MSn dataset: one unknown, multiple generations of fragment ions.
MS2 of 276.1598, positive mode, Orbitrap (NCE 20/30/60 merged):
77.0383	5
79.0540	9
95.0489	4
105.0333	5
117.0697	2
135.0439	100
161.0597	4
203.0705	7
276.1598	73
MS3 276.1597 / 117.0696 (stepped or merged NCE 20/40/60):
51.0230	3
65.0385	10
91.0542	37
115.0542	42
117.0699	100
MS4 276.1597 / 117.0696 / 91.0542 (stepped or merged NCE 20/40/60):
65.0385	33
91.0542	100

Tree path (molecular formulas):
C16H22NO3+, minus C7H13NO3 gives C9H9+, minus C2H2 gives C7H7+
1. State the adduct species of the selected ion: [M+H]+
2. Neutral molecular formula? C16H21NO3
3. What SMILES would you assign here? CC(C)CNC(=O)CCC=Cc1ccc2c(c1)OCO2
